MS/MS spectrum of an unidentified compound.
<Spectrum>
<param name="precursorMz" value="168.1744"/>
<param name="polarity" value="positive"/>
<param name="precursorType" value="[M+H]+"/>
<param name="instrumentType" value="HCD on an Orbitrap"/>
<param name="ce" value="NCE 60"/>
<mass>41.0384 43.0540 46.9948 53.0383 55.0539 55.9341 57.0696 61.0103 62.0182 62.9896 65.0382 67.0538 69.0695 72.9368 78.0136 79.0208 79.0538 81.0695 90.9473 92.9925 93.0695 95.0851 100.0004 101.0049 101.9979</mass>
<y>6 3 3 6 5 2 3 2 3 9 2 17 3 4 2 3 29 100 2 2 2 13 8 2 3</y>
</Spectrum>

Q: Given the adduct [M+H]+, what is the neutral mass? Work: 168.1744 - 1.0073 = 167.1671 Da.
Unambiguously C11H21N: the only formula within 5 ppm (-1.7 ppm, RDBE 2).
Reading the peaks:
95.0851 C7H11+, loss of C4H11N
81.0695 C6H9+, loss of C5H13N
79.0538 C6H7+, loss of C5H15N
67.0538 C5H7+, loss of C6H15N
41.0384 C3H5+, loss of C8H17N
Q: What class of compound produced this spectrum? Lipids and lipid-like molecules > Prenol lipids > Monoterpenoids
Compound: N,2,3,3-tetramethylbicyclo[2.2.1]heptan-2-amine. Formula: C11H21N. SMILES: CNC1(C)C2CCC(C2)C1(C)C.
